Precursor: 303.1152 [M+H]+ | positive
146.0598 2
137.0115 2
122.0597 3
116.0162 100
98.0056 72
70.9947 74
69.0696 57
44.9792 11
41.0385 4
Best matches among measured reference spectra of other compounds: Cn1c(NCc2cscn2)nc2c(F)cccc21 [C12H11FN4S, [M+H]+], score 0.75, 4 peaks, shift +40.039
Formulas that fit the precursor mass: C15H20ClFO3 (-1.9 ppm), C16H18N2O2S (-3.2 ppm), C16H15FN2O3 (+4.1 ppm); 25 CHNOPSFCl formulas within 5 ppm
Give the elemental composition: C16H18N2O2S
Fragment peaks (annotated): 122.0597 C7H8NO+; 116.0162 C4H6NOS+; 98.0056 C4H4NS+; 69.0696 C5H9+; 41.0385 C3H5+
Identify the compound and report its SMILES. O=C(Nc1cccc(OCc2cscn2)c1)C1CCCC1
Which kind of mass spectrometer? Orbitrap ID-X
Which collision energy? NCE 60
